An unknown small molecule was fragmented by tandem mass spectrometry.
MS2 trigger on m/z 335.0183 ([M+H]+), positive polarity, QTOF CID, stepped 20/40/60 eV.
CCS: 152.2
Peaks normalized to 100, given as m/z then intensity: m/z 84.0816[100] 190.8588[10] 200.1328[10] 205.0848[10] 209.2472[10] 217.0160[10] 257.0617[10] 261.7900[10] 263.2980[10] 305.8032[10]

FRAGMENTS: 84.0816 C5H10N+
FORMULA: C10H15BrN4O2S
GROUPS: sulfonamide, piperidine, pyrimidine, aryl bromide
SMILES: CS(=O)(=O)N1CCC(Nc2ncc(Br)cn2)CC1
